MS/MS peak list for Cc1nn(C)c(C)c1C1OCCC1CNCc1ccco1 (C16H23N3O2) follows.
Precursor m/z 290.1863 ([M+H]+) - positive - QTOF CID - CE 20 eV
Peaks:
abundant (> 30 %)	181.1342 [C10H17N2O+],290.1861 [C16H24N3O2+]
less abundant (5–30 %)	81.0333 [C5H5O+],110.0598 [C6H8NO+],111.0920 [C6H11N2+]
